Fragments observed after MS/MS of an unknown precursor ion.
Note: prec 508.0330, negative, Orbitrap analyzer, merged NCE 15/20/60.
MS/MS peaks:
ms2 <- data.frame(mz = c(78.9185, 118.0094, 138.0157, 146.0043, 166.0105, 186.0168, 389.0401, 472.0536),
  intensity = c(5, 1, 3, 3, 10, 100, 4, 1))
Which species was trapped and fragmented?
[M+Cl]-
Exact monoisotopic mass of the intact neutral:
473.0633
For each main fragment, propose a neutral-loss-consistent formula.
186.0168 C8H3F3NO-, 166.0105 C8H2F2NO-, 146.0043 C8HFNO-, 138.0157 C7H2F2N-
Formula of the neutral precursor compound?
C20H13F6N3O2S
Anyone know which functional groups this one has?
amide, nitrile, thioether, benzene ring, trifluoromethyl
Structure, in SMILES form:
CC(C#N)(COc1cc(C#N)ccc1C(F)(F)F)NC(=O)c1ccc(SC(F)(F)F)cc1
Which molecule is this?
Monepantel
